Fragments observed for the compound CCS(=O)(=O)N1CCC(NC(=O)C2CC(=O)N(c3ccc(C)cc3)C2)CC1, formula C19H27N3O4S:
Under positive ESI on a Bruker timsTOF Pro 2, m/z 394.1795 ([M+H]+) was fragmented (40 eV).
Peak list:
84.0810 56 C5H10N+
91.0540 26 C7H7+
120.0813 999 C8H10N+
122.0271 41 C3H8NO2S+
174.0921 55 C11H12NO+
176.0751 68 C7H14NO2S+
275.1065 23
CCS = 188.9
